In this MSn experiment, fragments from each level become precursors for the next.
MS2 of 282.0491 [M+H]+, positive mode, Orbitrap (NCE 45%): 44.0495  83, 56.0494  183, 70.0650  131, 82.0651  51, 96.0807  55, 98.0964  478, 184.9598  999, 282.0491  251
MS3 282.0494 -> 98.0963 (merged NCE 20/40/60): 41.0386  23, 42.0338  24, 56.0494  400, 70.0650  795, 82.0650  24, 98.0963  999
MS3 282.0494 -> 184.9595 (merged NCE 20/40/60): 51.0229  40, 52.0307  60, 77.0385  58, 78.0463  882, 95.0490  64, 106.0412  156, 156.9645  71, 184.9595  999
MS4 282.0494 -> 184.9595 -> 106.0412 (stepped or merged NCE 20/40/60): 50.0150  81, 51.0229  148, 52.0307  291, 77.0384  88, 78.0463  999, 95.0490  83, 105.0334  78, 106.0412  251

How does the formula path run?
C13H17BrNO+ -(C7H5BrO)-> C6H12N+
C13H17BrNO+ -(C6H11N)-> C7H6BrO+ -(Br)-> C7H6O+
Formula: C13H16BrNO
Smiles: Brc1ccc2c(c1)CCC1(CCNCC1)O2
